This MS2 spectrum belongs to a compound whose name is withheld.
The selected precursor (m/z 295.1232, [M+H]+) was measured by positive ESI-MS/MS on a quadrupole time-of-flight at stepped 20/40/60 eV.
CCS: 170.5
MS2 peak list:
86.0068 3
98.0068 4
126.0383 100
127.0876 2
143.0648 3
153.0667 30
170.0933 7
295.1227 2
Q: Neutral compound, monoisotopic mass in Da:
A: 294.1150
Q: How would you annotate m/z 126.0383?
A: C6H8NS+
Q: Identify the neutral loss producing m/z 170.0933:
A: C6H7NS
Q: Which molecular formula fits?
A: C13H18N4O2S
Q: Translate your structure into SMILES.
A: c1(C(C)C)cc(NC(=O)NC(C)(C)c2nccs2)no1
Q: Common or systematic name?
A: 3-[5-(propan-2-yl)-1,2-oxazol-3-yl]-1-[2-(1,3-thiazol-2-yl)propan-2-yl]urea
